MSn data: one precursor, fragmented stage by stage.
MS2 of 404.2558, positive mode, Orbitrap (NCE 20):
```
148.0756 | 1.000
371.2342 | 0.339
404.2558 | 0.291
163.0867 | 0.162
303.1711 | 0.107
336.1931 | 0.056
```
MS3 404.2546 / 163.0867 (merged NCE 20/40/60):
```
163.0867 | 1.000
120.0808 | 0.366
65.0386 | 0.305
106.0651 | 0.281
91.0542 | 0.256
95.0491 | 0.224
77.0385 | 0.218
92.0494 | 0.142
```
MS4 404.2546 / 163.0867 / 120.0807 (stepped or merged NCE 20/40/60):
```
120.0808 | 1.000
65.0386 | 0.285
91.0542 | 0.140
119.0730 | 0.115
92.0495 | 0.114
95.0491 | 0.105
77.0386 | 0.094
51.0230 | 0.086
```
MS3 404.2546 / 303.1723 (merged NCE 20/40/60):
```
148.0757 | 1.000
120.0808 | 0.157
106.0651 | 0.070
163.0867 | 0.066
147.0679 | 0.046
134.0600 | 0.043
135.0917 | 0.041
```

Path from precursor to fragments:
C22H34N3O4+, minus C13H23NO3 gives C9H11N2O+, minus CHNO gives C8H10N+
C22H34N3O4+, minus C5H11NO gives C17H23N2O3+
- Which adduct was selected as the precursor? [M+H]+
- Identify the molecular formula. C22H33N3O4
- Inferred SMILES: O=C(CCc1ccc(CNC(C(=O)OC2CCCC2)C2CCCCC2)cn1)NO
- Compound: HDAC-IN-3
